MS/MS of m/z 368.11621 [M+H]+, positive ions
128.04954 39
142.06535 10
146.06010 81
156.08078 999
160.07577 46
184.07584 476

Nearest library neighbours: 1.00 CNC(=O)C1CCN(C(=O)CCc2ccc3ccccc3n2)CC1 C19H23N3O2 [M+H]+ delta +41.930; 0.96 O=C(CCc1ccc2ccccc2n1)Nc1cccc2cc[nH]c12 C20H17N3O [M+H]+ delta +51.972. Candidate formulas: C13H23ClF4NO2P (-0.5 ppm), C20H18ClN3O2 (+0.5 ppm), C12H16F3N5O5 (-3.9 ppm); 52 CHNOPSFCl formulas within 5 ppm. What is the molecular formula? C20H18ClN3O2. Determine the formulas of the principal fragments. 184.07584 C12H10NO+, 156.08078 C11H10N+, 128.04954 C9H6N+. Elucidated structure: O=C(CCc1ccc2ccccc2n1)NCC(=O)Nc1ccc(Cl)cc1. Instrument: Orbitrap ID-X. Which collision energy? NCE 60%.
